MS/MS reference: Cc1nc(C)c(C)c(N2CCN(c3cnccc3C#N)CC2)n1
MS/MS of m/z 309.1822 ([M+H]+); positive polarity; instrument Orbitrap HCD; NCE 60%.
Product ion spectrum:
42.0337;10 [C2H4N+] / 80.0491;20 [C5H6N+] / 82.0648;23 / 96.0807;8 / 105.0331;9 / 121.0757;24 [C7H9N2+] / 123.0914;41 [C7H11N2+] / 130.0397;10 [C7H4N3+] / 137.1071;25 / 146.0710;13 [C8H8N3+] / 150.1023;8 [C8H12N3+] / 158.0710;16 [C9H8N3+] / 162.1023;15 [C9H12N3+] / 164.1181;100 [C9H14N3+] / 309.1829;16 [C17H21N6+]
